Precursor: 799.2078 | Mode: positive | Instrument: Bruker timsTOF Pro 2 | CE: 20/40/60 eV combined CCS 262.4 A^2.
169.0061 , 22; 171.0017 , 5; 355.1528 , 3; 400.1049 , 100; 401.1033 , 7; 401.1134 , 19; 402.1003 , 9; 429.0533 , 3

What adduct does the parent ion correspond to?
[2M+H]+
What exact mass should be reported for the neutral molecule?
399.0986
Chemical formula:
C20H18ClN3O4
What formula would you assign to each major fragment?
169.0061 C8H6ClO2+
Please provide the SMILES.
COc1ccc(C(=O)N2CCOCC2c2nc(-c3ccccc3)no2)cc1Cl
